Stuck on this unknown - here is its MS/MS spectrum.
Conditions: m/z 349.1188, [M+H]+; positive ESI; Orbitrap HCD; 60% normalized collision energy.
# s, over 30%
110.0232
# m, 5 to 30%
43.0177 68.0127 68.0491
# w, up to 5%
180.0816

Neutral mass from [M+H]+: 349.1188 - 1.0073 = 348.1115 Da.
Taking C17H17FN2O5 from the 44 candidates at 5 ppm (-1.8 ppm error, RDBE 10).
The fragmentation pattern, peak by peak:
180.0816 C10H11FNO+, loss of C7H7NO4
110.0232 C5H4NO2+, loss of C12H14FNO3
68.0491 C4H6N+, loss of C13H12FNO5
68.0127 C3H2NO+, loss of C14H16FNO4
43.0177 C2H3O+, loss of C15H15FN2O4
Annotated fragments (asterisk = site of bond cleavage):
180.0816 *C1CC(Oc2ccccc2F)CN1*
110.0232 *C(=O)c1cc(C)on1
68.0127 *c1cc(*)on1
The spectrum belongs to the C17H17FN2O5 compound COC(=O)C1CC(Oc2ccccc2F)CN1C(=O)c1cc(C)on1.
Isomeric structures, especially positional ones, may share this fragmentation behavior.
